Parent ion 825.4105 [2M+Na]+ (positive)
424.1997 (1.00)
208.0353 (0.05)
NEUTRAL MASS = 401.2103
FORMULA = C25H27N3O2
INSTRUMENT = Bruker timsTOF Pro 2
COLLISION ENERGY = 60 eV
CCS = 280.8
